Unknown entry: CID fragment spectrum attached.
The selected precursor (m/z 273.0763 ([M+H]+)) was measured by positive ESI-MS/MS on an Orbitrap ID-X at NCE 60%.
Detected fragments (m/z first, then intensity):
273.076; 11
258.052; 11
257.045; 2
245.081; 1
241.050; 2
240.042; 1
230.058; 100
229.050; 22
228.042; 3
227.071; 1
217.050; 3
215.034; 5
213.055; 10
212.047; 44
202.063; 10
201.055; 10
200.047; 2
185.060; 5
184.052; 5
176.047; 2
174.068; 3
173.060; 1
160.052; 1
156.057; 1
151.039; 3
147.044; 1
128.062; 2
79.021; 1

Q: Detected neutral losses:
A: CH3 (a methyl radical) to 258.052
Q: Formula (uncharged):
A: C15H12O5
Q: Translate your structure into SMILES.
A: COc1cc(O)c2c(=O)c3c(C)cc(O)cc3oc2c1
Q: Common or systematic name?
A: Griseoxanthone C
